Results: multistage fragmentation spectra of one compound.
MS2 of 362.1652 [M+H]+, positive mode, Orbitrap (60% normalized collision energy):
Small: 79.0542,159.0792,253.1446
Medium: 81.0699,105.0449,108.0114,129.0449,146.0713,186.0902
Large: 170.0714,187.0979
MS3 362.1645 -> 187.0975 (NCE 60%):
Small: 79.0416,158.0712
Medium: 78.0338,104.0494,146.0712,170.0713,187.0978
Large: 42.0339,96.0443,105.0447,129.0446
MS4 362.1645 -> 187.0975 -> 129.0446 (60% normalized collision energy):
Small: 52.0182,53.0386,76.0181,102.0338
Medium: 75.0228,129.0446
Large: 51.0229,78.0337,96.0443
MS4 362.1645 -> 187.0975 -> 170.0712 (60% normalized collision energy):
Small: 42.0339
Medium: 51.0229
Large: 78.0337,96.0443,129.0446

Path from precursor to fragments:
C17H24N5O2S+ -(C7H13NO2S)-> C10H11N4+ -(C2H6N2)-> C8H5N2+
C17H24N5O2S+ -(C7H13NO2S)-> C10H11N4+ -(H3N)-> C10H8N3+
Formula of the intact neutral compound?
C17H23N5O2S
Resolved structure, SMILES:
Cc1nc(NC2CCCC2CNS(C)(=O)=O)cc(-c2ccccn2)n1
